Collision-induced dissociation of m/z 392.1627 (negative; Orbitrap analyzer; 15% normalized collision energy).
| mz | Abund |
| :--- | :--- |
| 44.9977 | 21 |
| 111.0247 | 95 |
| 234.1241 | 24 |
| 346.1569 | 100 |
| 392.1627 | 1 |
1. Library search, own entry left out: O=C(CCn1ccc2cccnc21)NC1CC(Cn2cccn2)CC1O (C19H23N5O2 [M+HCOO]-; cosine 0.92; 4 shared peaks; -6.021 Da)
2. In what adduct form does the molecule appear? [M+HCOO]-
3. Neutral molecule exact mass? 347.1645
4. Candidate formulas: C18H22FN3O3 (-0.1 ppm), C14H21N9S (+1.3 ppm), C13H25F4N3OS (-2.7 ppm), C12H23FN7O2P (+2.9 ppm); 25 CHNOPSFCl formulas within 5 ppm
5. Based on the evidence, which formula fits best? C18H22FN3O3
6. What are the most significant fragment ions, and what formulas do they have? 346.1569 C18H21FN3O3-, 234.1241 C12H16N3O2-, 111.0247 C6H4FO-
7. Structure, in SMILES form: O=C(CCOc1ccccc1F)NC1CC(Cn2ccnc2)CC1O
